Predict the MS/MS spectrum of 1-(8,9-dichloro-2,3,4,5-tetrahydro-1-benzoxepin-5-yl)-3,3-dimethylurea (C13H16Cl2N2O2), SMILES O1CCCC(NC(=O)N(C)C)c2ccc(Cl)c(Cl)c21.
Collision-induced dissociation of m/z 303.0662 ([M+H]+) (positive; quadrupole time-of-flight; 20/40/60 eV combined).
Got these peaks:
picco 72.0446: 41.2 / picco 89.0712: 70.2 / picco 115.0546: 25.3 / picco 145.0655: 100.0 / picco 158.9769: 23.7 / picco 180.0343: 58.2 / picco 215.0034: 81.0
CCS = 164.5
